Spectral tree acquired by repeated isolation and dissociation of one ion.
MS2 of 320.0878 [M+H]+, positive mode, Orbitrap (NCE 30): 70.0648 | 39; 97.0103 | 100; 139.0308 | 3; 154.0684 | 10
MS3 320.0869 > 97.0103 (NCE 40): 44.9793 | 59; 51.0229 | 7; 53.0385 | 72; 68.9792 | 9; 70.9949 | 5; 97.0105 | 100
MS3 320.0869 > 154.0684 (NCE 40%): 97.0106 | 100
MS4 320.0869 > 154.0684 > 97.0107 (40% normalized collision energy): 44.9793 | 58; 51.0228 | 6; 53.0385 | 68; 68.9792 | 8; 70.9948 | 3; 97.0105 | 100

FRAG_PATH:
C17H19ClNOS+ -(C12H14ClNO)-> C5H5S+
C17H19ClNOS+ -(C9H7ClO)-> C8H12NS+ -(C3H7N)-> C5H5S+
Deduce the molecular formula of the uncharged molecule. C17H18ClNOS. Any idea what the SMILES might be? O=C(CCc1cccc(Cl)c1)N(Cc1ccsc1)C1CC1.
